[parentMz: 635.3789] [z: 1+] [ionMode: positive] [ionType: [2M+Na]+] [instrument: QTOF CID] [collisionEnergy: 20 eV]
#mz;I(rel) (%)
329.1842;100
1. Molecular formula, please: C17H26N2O3
